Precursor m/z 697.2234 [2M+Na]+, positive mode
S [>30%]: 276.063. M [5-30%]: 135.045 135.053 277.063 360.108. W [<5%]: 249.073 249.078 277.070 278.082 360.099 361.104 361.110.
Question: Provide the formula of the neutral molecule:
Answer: C17H15N5O3
Question: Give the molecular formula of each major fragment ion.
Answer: 360.108 C17H15N5NaO3+; 276.063 C15H11NNaO3+; 135.045 C8H7O2+
Question: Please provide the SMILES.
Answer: O=C(Cn1cnnn1)N(Cc1ccc2c(c1)OCO2)c1ccccc1
Question: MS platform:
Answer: Bruker timsTOF Pro 2
Question: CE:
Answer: 60 eV
Question: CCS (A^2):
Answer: 251.7
